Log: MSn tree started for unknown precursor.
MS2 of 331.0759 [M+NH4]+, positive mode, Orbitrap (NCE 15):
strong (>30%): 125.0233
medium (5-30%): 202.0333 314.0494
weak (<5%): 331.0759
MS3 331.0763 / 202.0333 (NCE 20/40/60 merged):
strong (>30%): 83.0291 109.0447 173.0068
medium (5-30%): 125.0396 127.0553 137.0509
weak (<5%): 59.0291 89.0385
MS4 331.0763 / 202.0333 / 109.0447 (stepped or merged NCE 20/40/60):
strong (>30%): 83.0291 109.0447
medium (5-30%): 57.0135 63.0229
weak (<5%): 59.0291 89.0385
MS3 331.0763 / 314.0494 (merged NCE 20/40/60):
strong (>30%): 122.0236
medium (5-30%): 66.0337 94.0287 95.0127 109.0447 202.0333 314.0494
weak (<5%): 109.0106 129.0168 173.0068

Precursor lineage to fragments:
C13H16FN2O5S+, minus C5H7NO3 gives C8H9FNO2S+, minus CH3NO2S gives C7H6F+
C13H16FN2O5S+, minus H3N gives C13H13FNO5S+
{"formula": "C13H12FNO5S", "smiles": "Cc1cc(F)ccc1S(=O)(=O)NCc1ccc(C(=O)O)o1"}
